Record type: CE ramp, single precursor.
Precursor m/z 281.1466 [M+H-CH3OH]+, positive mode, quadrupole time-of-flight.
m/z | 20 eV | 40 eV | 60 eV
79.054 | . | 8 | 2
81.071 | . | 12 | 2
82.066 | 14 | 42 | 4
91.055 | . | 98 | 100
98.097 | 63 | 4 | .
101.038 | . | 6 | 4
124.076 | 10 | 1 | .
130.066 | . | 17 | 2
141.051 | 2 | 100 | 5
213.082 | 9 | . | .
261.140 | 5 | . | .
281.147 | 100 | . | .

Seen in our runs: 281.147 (C15H19F2N2O+) tops the low-energy scan, 91.055 (C7H7+) tops the high-energy scan.
Fragments	141.051 C8H7F2+, 98.097 C6H12N+, 91.055 C7H7+, 82.066 C5H8N+, 81.071 C6H9+
Formula	C16H22F2N2O2
Smiles	N1(C(=O)NC(c2ccccc2)C(F)F)CCC(C)(OC)CC1
